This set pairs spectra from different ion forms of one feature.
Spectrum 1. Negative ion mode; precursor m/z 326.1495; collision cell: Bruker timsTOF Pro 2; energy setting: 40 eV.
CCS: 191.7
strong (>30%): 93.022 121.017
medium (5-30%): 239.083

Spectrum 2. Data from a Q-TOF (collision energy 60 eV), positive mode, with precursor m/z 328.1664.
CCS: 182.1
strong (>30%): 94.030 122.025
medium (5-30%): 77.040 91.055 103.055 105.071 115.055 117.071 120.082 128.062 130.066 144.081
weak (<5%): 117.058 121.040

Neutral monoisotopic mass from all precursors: 327.1568 from 326.1495 as [M-H]-; 327.1591 from 328.1664 as [M+H]+.
Q: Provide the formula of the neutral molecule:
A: C18H21N3O3
Q: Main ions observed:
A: from the [M+H]+ precursor, 122.025 C6H4NO2+, 120.082 C8H10N+, 103.055 C8H7+, 94.030 C5H4NO+, 91.055 C7H7+
Q: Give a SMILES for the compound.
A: O=C(NC(CN1CCOCC1)c1ccccc1)c1ccc(O)nc1
Q: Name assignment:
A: 6-hydroxy-N-[2-(morpholin-4-yl)-1-phenylethyl]pyridine-3-carboxamide
